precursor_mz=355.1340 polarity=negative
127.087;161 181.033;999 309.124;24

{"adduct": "[M+HCOO]-", "formula": "C15H22N2O3S", "precursor_ion": "C16H23N2O5S-", "smiles": "C(c1ccccc1)S(=O)(=O)CCNC(=O)NC1CCCC1", "instrument": "Bruker timsTOF Pro 2", "collision_energy": "20 eV", "ccs": "181.8"}
